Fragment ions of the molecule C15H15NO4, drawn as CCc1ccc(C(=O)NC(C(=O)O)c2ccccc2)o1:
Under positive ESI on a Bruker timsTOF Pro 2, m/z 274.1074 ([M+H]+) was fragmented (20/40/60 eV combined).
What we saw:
strong (>30%): 123.0447 [C7H7O2+]
medium (5-30%): 106.0663 [C7H8N+] 140.0699 [C7H10NO2+] 228.1033 [C14H14NO2+]
weak (<5%): 65.0392 [C5H5+] 67.0561 [C5H7+] 77.0383 [C6H5+] 79.0547 [C6H7+] 135.0439 [C8H7O2+]
